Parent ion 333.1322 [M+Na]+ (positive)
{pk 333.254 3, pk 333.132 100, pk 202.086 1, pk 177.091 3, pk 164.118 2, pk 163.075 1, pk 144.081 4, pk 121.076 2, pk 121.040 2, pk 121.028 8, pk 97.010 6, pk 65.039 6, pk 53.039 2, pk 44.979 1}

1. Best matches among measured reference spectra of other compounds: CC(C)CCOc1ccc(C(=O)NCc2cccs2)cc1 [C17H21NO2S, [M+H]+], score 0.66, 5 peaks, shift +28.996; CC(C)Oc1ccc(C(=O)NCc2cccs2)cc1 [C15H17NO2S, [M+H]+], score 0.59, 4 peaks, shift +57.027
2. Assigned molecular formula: C17H18N4O2
3. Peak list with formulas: 144.081 C10H10N+
4. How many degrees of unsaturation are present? 11
5. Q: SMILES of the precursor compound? Cn1cc(CC(=O)NCCn2ncccc2=O)c2ccccc21
6. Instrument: Orbitrap ID-X, MSn scans merged into one pseudo-MS2
7. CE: NCE 20/40/45/60 merged
